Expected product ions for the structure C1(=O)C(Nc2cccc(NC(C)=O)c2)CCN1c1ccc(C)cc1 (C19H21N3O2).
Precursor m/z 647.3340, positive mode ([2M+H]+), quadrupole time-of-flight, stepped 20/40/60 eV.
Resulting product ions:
Abundant (over 30%): m/z 120.081 [C8H10N+]; 177.103 [C10H13N2O+]; 324.171 [C19H22N3O2+]
Low abundance (up to 5%): m/z 174.093 [C11H12NO+]; 282.161 [C17H20N3O+]; 306.161 [C19H20N3O+]
CCS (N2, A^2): 247.9
